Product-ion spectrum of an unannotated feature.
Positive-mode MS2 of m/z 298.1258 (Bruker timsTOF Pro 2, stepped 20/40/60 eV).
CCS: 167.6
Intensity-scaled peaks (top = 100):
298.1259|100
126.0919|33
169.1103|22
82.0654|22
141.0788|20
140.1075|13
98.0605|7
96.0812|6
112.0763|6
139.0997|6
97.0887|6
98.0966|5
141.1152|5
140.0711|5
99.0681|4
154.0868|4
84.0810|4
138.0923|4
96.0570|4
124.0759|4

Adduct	[M+H]+
Formula	C15H17F2NO3
Smiles	O=C(COc1ccc(F)cc1F)N1CCC2(CCOC2)C1
